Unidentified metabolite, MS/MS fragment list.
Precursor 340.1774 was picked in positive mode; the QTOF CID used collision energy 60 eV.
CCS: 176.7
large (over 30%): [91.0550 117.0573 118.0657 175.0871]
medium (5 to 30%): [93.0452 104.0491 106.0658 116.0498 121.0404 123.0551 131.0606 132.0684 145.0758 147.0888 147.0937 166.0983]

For [M+H]+ the neutral molecule weighs 340.1774 - 1.0073 = 339.1701.
Got 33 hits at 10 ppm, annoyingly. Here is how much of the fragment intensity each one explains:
C15H22FN5O3 -1.6 ppm, 100%
C18H21N5O2 +1.8 ppm, 100%
C16H26N3O3P -3.1 ppm, 100%
C13H22ClN9 +4.3 ppm, 97%
C15H25N5O2S -8.2 ppm, 100%
Rather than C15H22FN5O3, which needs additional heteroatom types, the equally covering C18H21N5O2 is selected (+1.8 ppm, RDBE 11).
Main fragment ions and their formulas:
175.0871 C10H11N2O+, loss of C8H11N3O
132.0684 C8H8N2+, loss of C10H14N3O2
123.0551 C6H7N2O+, loss of C12H15N3O
118.0657 C8H8N+, loss of C10H14N4O2
117.0573 C8H7N+, loss of C10H15N4O2
So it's n1cc(C(=O)N(C)C)ccc1NC1CC(=O)N(C)C1c1cccnc1, which fits C18H21N5O2.
